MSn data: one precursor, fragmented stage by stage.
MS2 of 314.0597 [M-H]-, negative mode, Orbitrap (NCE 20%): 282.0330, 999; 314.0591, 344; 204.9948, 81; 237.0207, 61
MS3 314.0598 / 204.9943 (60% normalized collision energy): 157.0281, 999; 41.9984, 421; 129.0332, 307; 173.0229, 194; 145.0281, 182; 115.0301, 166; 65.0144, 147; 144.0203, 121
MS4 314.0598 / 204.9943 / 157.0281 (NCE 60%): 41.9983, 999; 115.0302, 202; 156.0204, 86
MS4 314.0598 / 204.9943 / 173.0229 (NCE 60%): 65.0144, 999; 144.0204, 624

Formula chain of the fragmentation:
C15H12N3O3S-, minus C7H9O gives C8H3N3O2S-, minus OS gives C8H3N3O-
C15H12N3O3S-, minus C7H9O gives C8H3N3O2S-, minus S gives C8H3N3O2-
Formula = C15H13N3O3S
Smiles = COC(=O)Nc1nc2ccc([S+]([O-])c3ccccc3)cc2[nH]1
